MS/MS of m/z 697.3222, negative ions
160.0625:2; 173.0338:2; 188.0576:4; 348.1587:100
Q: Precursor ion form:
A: [2M-H]-
Q: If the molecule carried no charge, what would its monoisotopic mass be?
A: 349.1651
Q: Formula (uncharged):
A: C18H19N7O
Q: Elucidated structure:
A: CN(CC(=O)NCCc1c[nH]c2ccccc12)c1ncnc2nc[nH]c12
Q: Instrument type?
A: Bruker timsTOF Pro 2
Q: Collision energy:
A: 20/40/60 eV combined
Q: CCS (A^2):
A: 258.0
